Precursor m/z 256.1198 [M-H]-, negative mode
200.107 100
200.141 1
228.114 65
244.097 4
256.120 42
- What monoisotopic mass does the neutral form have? 257.1277
- Possible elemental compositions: C13H23NS2 (-0.4 ppm), C9H20FNO6 (-1.5 ppm), C13H15N5O (-2.3 ppm), C12H19NO5 (+2.9 ppm), C10H21F2NO2S (+3.8 ppm); 6 CHNOPSFCl formulas within 5 ppm
- Proposed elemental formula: C13H15N5O
- Best-matching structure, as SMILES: c1cc(-c2nn[nH]n2)ccc1C(=O)N1CCCC1C
- Instrument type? Orbitrap ID-X
- Energy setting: NCE 20%
